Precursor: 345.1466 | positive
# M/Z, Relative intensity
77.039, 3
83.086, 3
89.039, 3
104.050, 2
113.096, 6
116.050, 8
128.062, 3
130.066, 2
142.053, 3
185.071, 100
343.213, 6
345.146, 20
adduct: [M+H]+
neutral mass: 344.1386
formula: C19H16N6O
fragments: 185.071 C11H9N2O+; 77.039 C6H5+
groups: amide; benzene ring; pyrazole
smiles: n1ncn(-c2ccccc2)c1NC(=O)c1cn(-c2ccccc2)nc1C
name: 3-methyl-1-phenyl-N-(4-phenyl-4H-1,2,4-triazol-3-yl)-1H-pyrazole-4-carboxamide
instrument: Bruker timsTOF Pro 2
collision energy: stepped 20/40/60 eV
ccs: 184.0
